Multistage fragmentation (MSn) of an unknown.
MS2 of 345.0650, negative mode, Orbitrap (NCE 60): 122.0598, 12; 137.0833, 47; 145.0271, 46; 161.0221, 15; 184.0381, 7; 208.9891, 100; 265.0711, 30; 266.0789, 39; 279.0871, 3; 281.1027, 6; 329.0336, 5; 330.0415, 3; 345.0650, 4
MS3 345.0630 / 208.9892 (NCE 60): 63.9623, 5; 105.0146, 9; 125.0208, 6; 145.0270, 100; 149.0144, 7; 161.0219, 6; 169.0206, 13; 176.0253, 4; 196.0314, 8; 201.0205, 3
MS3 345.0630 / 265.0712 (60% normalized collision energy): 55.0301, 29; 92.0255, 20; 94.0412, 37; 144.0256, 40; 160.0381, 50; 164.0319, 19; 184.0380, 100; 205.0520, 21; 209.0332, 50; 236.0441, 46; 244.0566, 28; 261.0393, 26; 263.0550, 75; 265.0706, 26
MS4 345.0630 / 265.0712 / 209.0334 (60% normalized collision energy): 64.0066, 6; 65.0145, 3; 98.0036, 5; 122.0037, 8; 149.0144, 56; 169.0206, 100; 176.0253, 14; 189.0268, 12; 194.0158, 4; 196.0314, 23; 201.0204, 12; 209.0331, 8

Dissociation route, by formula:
C13H12F3N4O2S-, minus C6H8N4 gives C7H4F3O2S-
Question: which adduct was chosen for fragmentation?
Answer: [M-H]-
Question: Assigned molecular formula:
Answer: C13H13F3N4O2S
Question: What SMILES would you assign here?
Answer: O=S(=O)(Nc1cnc(N(C)C)nc1)c1cccc(C(F)(F)F)c1
